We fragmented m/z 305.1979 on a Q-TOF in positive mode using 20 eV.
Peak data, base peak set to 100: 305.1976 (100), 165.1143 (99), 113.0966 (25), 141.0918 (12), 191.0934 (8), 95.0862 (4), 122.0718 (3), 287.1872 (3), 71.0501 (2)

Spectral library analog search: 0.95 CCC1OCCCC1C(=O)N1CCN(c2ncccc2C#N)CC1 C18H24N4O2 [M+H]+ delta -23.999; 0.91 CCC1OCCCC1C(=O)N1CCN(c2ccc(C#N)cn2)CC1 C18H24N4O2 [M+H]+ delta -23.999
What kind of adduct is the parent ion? [M+H]+
What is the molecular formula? C16H24N4O2
Q: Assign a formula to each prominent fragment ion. 165.1143 C8H13N4+, 141.0918 C8H13O2+, 113.0966 C7H13O+
What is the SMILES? CCC1OCCCC1C(=O)N1CCN(c2cnccn2)CC1
Which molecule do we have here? 2-[4-(2-ethyloxane-3-carbonyl)piperazin-1-yl]pyrazine
